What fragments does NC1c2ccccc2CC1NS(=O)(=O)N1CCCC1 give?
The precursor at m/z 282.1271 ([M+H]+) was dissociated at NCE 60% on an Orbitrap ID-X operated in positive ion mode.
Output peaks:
# abundant [over 30%]
103.054 [C8H7+] / 130.065 [C9H8N+]
# less abundant [5 to 30%]
68.049 [C4H6N+] / 70.065 [C4H8N+] / 134.027 [C4H8NO2S+]
# low abundance [up to 5%]
41.038 [C3H5+] / 43.054 [C3H7+] / 117.070 [C9H9+]
